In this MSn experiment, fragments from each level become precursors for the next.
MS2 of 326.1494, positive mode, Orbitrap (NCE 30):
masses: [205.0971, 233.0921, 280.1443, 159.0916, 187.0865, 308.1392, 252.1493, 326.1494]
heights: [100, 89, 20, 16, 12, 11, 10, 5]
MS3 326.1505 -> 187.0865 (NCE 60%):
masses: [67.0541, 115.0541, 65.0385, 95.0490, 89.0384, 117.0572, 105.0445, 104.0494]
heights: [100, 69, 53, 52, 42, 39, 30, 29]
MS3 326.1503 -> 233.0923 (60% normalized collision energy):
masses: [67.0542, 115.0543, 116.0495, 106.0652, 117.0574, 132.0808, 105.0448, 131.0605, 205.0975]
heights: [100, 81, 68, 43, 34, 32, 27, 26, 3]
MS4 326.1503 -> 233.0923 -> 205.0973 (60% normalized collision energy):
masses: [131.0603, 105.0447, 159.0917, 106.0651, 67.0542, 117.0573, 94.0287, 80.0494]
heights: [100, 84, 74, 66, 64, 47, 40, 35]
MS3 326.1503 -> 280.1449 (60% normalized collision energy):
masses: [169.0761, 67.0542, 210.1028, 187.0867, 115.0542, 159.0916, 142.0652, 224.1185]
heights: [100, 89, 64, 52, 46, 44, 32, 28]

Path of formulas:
C18H20N3O3+ -(C7H9NO2)-> C11H11N2O+
C18H20N3O3+ -(C6H7N)-> C12H13N2O3+ -(CO)-> C11H13N2O2+
C18H20N3O3+ -(CH2O2)-> C17H18N3O+
What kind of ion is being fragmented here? [M+H]+. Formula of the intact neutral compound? C18H19N3O3. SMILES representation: O=C(O)c1cccc(N2CCCC(C(=O)Nc3ccccc3)C2)n1.
